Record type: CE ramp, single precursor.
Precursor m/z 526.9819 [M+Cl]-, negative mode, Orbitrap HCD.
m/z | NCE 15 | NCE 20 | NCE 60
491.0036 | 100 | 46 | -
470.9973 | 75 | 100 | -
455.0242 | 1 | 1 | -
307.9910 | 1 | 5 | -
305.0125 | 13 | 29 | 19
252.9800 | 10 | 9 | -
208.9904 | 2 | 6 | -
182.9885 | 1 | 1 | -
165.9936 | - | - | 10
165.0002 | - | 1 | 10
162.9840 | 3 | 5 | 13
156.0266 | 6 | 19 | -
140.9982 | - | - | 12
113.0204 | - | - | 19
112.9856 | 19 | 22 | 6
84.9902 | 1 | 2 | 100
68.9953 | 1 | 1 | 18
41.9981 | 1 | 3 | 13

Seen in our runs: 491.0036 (C17H8ClF8N2O4-) tops the low-energy scan, 84.9902 (CF3O-) tops the high-energy scan.
fragments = 491.0036 C17H8ClF8N2O4-, 470.9973 C17H7ClF7N2O4-, 156.0266 C7H4F2NO-, 113.0204 C6H3F2-, 112.9856 C2F3O2-, 84.9902 CF3O-, 68.9953 CF3-, 41.9981 CNO-
formula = C17H9ClF8N2O4
smiles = O=C(NC(=O)c1c(F)cccc1F)Nc1ccc(OC(F)(F)C(F)OC(F)(F)F)c(Cl)c1
name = Novaluron
